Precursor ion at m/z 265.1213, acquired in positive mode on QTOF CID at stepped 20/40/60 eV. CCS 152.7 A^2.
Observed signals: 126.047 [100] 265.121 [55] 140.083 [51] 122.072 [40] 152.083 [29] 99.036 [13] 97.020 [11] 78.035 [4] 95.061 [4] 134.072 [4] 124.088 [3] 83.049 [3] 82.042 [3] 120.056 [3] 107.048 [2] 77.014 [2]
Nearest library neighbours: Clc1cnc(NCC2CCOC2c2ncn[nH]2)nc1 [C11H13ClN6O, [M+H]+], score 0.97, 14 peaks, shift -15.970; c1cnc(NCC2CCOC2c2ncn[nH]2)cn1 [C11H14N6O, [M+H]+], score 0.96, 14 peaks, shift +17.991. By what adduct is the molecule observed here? [M+H]+. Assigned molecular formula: C11H13FN6O. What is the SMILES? Fc1cnc(NCC2CCOC2c2ncn[nH]2)nc1.
